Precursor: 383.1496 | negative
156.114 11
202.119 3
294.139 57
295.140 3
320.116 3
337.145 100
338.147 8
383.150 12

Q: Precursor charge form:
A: [M+HCOO]-
Q: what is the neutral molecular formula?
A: C16H23ClN4O2
Q: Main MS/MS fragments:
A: 337.145 C16H22ClN4O2-; 320.116 C16H19ClN3O2-; 294.139 C15H21ClN3O-; 156.114 C7H14N3O-
Q: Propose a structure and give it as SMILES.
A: CC(NC(=O)N1CCCC(CNC(N)=O)C1)c1cccc(Cl)c1
Q: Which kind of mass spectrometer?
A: Bruker timsTOF Pro 2
Q: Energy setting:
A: 20 eV
Q: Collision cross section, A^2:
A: 191.7
